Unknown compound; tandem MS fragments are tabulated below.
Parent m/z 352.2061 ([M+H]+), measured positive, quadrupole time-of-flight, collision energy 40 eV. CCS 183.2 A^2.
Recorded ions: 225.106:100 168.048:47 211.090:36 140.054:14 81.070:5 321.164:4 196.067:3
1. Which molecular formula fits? C18H29N3O2S
2. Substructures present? amide; tertiary amine; thiazole
3. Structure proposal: CCCc1nc(C)c(C(=O)N2CCN(C)C3(CCOCC3)CC2)s1
4. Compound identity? 7-methyl-10-(4-methyl-2-propyl-1,3-thiazole-5-carbonyl)-3-oxa-7,10-diazaspiro[5.6]dodecane
